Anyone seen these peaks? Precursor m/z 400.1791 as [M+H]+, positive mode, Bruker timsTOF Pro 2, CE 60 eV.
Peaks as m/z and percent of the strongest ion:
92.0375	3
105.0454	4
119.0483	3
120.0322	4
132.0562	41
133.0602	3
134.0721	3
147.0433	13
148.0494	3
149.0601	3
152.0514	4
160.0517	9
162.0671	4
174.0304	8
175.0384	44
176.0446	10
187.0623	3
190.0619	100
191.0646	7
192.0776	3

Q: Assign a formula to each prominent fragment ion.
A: 152.0514 C8H7FNO+; 132.0562 C7H6N3+; 119.0483 C8H7O+
Q: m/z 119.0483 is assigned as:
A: C8H7O+
Q: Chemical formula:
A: C20H22FN5O3
Q: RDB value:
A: 12
Q: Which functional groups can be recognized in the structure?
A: amide, methoxy, aniline nitrogen, benzene ring, pyridine, piperazine, pyrazole
Q: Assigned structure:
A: COc1cc(N2CCN(C(=O)c3cnc4c(cnn4C)c3OC)CC2)ccc1F
